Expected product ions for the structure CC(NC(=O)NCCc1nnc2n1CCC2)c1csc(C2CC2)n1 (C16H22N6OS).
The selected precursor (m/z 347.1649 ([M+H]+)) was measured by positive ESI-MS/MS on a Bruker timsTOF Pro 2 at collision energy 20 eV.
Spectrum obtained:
[
> 152.0541:0.08 <C8H10NS+>
> 153.1143:0.15 <C7H13N4+>
> 169.0797:0.07 <C8H13N2S+>
> 179.0936:1.00 <C8H11N4O+>
> 347.1645:0.09 <C16H23N6OS+>
]
CCS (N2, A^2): 184.2
